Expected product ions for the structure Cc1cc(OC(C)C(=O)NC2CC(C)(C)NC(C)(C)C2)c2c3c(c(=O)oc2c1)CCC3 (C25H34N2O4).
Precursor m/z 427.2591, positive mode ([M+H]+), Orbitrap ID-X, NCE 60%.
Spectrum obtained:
strong (>30%): 58.0649 [C3H8N+] 81.0696 [C6H9+] 84.0805 [C5H10N+] 123.1166 [C9H15+] 243.1015 [C15H15O3+]
medium (5-30%): 110.0962 [C7H12N+] 215.0702 [C13H11O3+] 217.0859 [C13H13O3+]
